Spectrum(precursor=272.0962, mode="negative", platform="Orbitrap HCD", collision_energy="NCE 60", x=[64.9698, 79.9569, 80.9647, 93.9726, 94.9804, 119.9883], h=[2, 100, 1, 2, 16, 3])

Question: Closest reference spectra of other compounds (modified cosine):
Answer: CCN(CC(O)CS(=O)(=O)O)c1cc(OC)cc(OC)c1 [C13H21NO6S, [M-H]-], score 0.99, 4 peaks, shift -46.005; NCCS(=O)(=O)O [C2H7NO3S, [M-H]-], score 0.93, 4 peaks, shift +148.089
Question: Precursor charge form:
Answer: [M-H]-
Question: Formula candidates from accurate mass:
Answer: C12H19NO4S (0.0 ppm), C11H17FN3O2P (-2.8 ppm), C9H20FNO5S (-4.2 ppm), C13H20FNS2 (+5.0 ppm); 12 CHNOPSFCl formulas within 5 ppm
Question: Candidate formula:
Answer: C12H19NO4S
Question: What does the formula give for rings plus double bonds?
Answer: 4
Question: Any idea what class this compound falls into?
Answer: Toluenes
Question: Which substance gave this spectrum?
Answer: N-Ethyl-N-(2-hydroxy-3-sulfopropyl)-3-toluidine
Question: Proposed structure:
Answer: CCN(CC(O)CS(=O)(=O)O)c1cccc(C)c1
